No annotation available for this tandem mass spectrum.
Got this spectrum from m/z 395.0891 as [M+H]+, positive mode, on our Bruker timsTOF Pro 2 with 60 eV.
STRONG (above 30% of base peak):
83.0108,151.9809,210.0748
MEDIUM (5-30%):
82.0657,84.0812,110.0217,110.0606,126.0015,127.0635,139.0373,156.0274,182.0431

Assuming [M+H]+, subtracting the adduct gives 395.0891 - 1.0073 = 394.0818 Da for the neutral.
Formula: C15H17F3N2O5S, +2.0 ppm, RDBE 7 (one of 211 candidates at 10 ppm).
Consistent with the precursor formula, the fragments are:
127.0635 C6H9NO2+, loss of C9H9F3NO3S
110.0217 C3H3F3N+, loss of C12H15NO5S
84.0812 C5H10N+, loss of C10H8F3NO5S; tetrahydropyridinium (piperidine type)
83.0108 C2H2F3+, loss of C13H16N2O5S
82.0657 C5H8N+, loss of C10H10F3NO5S
Q: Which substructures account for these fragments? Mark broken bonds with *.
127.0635 *OC(=O)N1CCC(*)CC1
84.0812 *C1CCN(*)CC1
83.0108 *CC(F)(F)F
82.0657 *C1CCN(*)CC1
Match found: C15H17F3N2O5S / COC(=O)c1sccc1NC(=O)C1CCN(C(=O)OCC(F)(F)F)CC1
